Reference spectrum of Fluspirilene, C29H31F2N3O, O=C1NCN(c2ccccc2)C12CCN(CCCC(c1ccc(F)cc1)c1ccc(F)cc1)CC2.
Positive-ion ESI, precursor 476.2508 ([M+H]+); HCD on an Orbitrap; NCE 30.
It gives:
strong (>30%): 98.0594 [C5H8NO+]
medium (5-30%): 106.0645 [C7H8N+] 274.1397 [C17H18F2N+] 342.1661 [C21H22F2NO+] 371.1924 [C22H25F2N2O+] 476.2510 [C29H32F2N3O+]
weak (<5%): 246.1285
